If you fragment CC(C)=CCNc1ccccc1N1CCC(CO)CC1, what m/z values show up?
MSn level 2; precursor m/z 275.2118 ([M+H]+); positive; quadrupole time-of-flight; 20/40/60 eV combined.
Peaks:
<peaks>
94.0657, 6 <C6H8N+>
107.0612, 7 <C6H7N2+>
108.0687, 14 <C6H8N2+>
119.0611, 34 <C7H7N2+>
121.0766, 16 <C7H9N2+>
130.0656, 16 <C9H8N+>
145.0770, 5 <C9H9N2+>
147.0923, 16 <C9H11N2+>
158.0958, 5 <C11H12N+>
175.1235, 9 <C11H15N2+>
205.1342, 25 <C12H17N2O+>
206.1423, 100 <C12H18N2O+>
207.1497, 74 <C12H19N2O+>
275.2127, 10 <C17H27N2O+>
</peaks>
Collision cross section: 165.3
